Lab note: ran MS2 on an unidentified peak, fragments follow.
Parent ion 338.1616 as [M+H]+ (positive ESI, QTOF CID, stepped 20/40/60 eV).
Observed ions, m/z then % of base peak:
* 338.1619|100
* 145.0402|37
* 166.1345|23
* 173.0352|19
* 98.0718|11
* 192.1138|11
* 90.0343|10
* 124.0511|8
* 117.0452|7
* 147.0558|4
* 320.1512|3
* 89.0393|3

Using [M+H]+, the arithmetic 338.1616 - 1.0073 gives 337.1543 Da for M.
38 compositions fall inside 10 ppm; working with C18H19N5O2 (+1.3 ppm; RDBE 12).
Sub-formulas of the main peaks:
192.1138 C10H14N3O+, loss of C8H6N2O
173.0352 C9H5N2O2+, loss of C9H15N3
166.1345 C9H16N3+, loss of C9H4N2O2
145.0402 C8H5N2O+, loss of C10H15N3O
124.0511 C5H6N3O+, loss of C13H14N2O
98.0718 C4H8N3+, loss of C14H12N2O2
90.0343 C6H4N+, loss of C12H16N4O2
Give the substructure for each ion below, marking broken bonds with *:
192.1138 *C(=O)Nc1cc(C2CCCC2)nn1C
173.0352 *C(=O)c1n[nH]c2ccccc2c1=O
166.1345 *Nc1cc(C2CCCC2)nn1C
145.0402 *c1n[nH]c2ccccc2c1=O
Identified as Cn1nc(C2CCCC2)cc1NC(=O)c1n[nH]c2ccccc2c1=O (molecular formula C18H19N5O2).
